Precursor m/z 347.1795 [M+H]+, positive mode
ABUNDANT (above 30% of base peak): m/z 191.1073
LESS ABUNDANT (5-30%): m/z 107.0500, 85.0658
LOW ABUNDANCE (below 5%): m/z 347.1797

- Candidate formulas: C19H26N2O2S (+2.1 ppm), C14H27ClN6S (+4.6 ppm), C12H29ClFN4O2P (+6.2 ppm), C11H25ClF2N6O2 (+7.7 ppm); 57 CHNOPSFCl formulas within 10 ppm
- Molecular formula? C19H26N2O2S
- Main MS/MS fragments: 191.1073 C12H15O2+, 107.0500 C7H7O+, 85.0658 C5H9O+
- Any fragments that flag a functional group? 107.0500 = hydroxybenzyl
- SMILES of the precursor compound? n1cc(CC)sc1CN(C)Cc1ccc(OCC2CCCO2)cc1
- Putative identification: [(5-ethyl-1,3-thiazol-2-yl)methyl](methyl)({4-[(oxolan-2-yl)methoxy]phenyl}methyl)amine
- Instrument: Bruker timsTOF Pro 2
- Energy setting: 20 eV
- Collision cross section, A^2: 191.8
